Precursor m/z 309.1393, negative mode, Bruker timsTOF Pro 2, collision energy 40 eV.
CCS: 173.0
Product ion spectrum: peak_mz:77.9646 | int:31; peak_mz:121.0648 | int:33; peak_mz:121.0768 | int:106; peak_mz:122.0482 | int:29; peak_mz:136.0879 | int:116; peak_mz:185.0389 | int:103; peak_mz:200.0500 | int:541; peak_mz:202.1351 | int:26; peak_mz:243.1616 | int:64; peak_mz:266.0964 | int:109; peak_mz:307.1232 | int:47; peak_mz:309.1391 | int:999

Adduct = [M-H]-
Neutral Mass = 310.1463
Precursor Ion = C14H21N4O2S-
Formula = C14H22N4O2S
Rdbe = 6
Groups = secondary amine; sulfonamide; pyrrolidine; pyrazole
Smiles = Cn1nc(C2CC2)cc1S(=O)(=O)NC12CCCC1CNC2
